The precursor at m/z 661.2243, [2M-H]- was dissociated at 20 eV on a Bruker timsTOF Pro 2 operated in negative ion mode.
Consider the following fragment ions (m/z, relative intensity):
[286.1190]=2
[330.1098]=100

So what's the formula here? C16H17N3O5. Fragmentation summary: 330.1098 C16H16N3O5-. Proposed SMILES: COc1ccc2c(c1)CC(C(=O)Nc1cnn(CC(=O)O)c1)CO2.
